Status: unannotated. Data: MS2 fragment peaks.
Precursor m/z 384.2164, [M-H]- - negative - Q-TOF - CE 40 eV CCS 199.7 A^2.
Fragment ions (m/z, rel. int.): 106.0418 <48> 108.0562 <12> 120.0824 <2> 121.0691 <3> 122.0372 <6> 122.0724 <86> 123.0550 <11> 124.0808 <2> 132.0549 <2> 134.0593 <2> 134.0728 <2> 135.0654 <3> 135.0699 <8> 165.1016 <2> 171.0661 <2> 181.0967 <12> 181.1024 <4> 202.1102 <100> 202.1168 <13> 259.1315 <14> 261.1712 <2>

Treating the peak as [M-H]- leaves a neutral of 384.2164 + 1.0073 = 385.2237 Da.
Q: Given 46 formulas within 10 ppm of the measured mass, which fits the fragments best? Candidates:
C16H28FN7O3 -0.2 ppm, 99%
C17H32N5O3P -1.6 ppm, 97%
C18H32ClN5O2 -2.0 ppm, 93%
C19H27N7O2 +2.7 ppm, 97%
C16H31N7O2S -6.0 ppm, 98%
Parsimony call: C19H27N7O2 (+2.7 ppm, RDBE 10) beats C16H28FN7O3, which covers the fragments equally but needs more heteroatom kinds.
Subformula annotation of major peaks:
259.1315 C12H15N6O-, loss of C7H11NO
202.1102 C10H12N5-, loss of C9H14N2O2
181.0967 C9H13N2O2-, loss of C10H13N5
122.0724 C6H8N3-, loss of C13H18N4O2
106.0418 C5H4N3-, loss of C14H22N4O2
Putative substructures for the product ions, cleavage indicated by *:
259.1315 *NCC(=O)Nc1cc(C)nn1-c1nc(C)cc(C)n1
202.1102 *Nc1cc(C)nn1-c1nc(C)cc(C)n1
181.0967 *C(=O)CNC1CCCCC1C(N)=O
Formula C19H27N7O2 - structure Cc1cc(C)nc(-n2nc(C)cc2NC(=O)CNC2CCCCC2C(N)=O)n1.
